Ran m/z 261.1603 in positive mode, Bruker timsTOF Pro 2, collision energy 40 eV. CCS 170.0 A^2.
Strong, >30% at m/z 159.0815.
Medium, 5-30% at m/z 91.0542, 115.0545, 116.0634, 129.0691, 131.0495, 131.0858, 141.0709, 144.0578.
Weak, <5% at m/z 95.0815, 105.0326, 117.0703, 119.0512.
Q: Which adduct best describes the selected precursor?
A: [M+H]+
Q: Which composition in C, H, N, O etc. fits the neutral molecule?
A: C15H20N2O2
Q: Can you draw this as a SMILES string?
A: Cc1c(C(C)NC(=O)CN(C)C)oc2ccccc12
